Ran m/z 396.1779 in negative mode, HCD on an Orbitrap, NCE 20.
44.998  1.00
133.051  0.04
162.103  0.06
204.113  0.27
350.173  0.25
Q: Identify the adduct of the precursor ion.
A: [M+HCOO]-
Q: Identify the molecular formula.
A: C18H21N7O
Q: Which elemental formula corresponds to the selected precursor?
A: C19H22N7O3-
Q: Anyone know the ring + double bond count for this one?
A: 12
Q: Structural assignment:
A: O=C(CCNc1cnc2cnccn12)N1CCN(c2ccccn2)CC1
Q: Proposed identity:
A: 3-({IMIDAZO[1,2-A]PYRAZIN-3-YL}AMINO)-1-[4-(PYRIDIN-2-YL)PIPERAZIN-1-YL]PROPAN-1-ONE
